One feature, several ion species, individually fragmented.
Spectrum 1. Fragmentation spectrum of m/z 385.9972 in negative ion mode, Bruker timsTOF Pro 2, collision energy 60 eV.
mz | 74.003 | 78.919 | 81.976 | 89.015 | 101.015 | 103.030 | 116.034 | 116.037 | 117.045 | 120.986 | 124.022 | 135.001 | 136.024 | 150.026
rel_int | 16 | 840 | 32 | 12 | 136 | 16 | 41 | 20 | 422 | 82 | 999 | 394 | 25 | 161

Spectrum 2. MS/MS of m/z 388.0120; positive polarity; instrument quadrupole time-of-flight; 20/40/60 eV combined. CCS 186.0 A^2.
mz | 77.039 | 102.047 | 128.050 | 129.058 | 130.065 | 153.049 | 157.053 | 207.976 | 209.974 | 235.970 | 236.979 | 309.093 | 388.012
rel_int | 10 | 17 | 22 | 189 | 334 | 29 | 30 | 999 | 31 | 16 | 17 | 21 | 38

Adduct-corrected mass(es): 387.0045 from 385.9972 as [M-H]-, 387.0047 from 388.0120 as [M+H]+.
- What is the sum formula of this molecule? C17H14BrN3OS
- Note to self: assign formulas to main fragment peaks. from the [M+H]+ precursor, 207.976 C9H7BrN+, 157.053 C10H7NO+, 130.065 C9H8N+, 129.058 C9H7N+
- Which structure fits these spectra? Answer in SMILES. c12ccc(Br)cc1[nH]cc2CC(=O)Nc1sc(CC)cc1C#N
